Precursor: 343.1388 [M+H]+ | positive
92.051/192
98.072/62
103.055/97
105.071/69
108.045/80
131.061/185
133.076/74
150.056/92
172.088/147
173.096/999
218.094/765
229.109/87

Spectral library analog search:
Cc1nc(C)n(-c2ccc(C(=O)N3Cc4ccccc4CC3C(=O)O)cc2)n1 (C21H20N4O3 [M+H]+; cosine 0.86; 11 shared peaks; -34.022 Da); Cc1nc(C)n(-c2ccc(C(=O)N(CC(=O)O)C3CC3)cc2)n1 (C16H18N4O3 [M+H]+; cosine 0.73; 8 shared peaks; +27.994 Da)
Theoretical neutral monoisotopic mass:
342.1304
Formulas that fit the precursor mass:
C12H18F4N4O3 (+0.1 ppm), C15H17F3N4O2 (+3.4 ppm), C14H28Cl2N2OS (+4.6 ppm); 66 CHNOPSFCl formulas within 10 ppm
Molecular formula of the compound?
C15H17F3N4O2
Compute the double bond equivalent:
8
Structure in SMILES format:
Cc1nc(C)nn1-c1ccc(C(=O)N(CCO)CC(F)(F)F)cc1
Which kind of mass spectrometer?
Bruker timsTOF Pro 2
Collision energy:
60 eV
CCS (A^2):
184.7
